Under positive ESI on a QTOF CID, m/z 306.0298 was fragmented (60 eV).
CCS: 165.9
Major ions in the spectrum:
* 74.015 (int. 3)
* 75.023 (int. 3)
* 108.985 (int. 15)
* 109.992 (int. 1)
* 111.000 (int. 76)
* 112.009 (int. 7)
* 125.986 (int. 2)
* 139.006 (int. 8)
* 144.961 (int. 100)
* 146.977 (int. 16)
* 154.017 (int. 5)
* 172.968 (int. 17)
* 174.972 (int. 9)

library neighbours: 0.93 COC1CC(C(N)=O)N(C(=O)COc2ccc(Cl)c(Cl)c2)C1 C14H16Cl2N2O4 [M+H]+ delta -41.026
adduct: [M+H]+
neutral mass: 305.0222
candidate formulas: C12H13Cl2NO4 (+1.2 ppm), C9H14Cl2FNO5 (-2.6 ppm), C9H12N3O5PS (-3.3 ppm), C11H8ClN7S (-8.3 ppm); 67 CHNOPSFCl formulas within 10 ppm
formula: C12H13Cl2NO4
groups: carboxylic acid, amide, benzene ring, aryl chloride
smiles: CC(CC(=O)O)NC(=O)COc1ccc(Cl)cc1Cl
name: 3-[2-(2,4-dichlorophenoxy)acetamido]butanoic acid
